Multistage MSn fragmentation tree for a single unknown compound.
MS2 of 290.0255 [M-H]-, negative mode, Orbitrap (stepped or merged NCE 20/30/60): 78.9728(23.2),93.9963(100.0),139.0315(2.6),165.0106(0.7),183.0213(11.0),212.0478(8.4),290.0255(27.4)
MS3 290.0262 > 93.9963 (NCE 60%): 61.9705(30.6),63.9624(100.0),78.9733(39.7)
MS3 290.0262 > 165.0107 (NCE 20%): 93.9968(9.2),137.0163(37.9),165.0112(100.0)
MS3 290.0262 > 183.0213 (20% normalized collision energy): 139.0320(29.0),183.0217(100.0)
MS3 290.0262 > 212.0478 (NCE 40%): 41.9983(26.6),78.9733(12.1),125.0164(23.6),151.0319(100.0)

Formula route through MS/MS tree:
C11H13ClNO4S- -(C10H9ClO2)-> CH4NO2S-
C11H13ClNO4S- -(C2H7NO3S)-> C9H6ClO-
C11H13ClNO4S- -(C2H5NO2S)-> C9H8ClO2-
C11H13ClNO4S- -(CH2O2S)-> C10H11ClNO2-
Q: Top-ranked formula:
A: C11H14ClNO4S
Q: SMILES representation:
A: CS(=O)(=O)NCC(Cc1ccc(Cl)cc1)C(=O)O
Q: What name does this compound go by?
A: 2-[(4-chlorophenyl)methyl]-3-methanesulfonamidopropanoic acid
